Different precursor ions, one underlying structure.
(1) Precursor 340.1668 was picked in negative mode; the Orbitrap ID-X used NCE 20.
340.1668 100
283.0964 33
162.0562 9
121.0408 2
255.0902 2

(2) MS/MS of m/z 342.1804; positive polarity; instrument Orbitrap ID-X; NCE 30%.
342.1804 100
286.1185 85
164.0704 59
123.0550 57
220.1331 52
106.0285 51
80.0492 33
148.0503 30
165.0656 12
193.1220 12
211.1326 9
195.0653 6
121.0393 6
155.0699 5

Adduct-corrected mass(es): 341.1741 from 340.1668 as [M-H]-; 341.1731 from 342.1804 as [M+H]+.
State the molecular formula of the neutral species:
C19H23N3O3
Assign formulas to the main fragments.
from the [M+H]+ precursor, 286.1185 C15H16N3O3+; 220.1331 C13H18NO2+; 164.0704 C9H10NO2+; 123.0550 C6H7N2O+; 106.0285 C6H4NO+
Elucidated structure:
CCCCOc1ccc(C=NNC(=O)c2cccnc2)cc1OCC
